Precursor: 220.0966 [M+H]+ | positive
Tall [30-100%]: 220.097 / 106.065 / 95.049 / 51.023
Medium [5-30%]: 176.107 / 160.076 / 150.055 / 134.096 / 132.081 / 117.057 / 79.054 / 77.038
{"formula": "C12H13NO3", "diagnostic_ions": "77.038 = phenyl", "rdbe": "7", "smiles": "CC(=O)N1CCCc2cc(C(=O)O)ccc21", "instrument": "Orbitrap ID-X, MSn scans merged into one pseudo-MS2", "collision_energy": "stepped or merged NCE 20/40/45/60"}
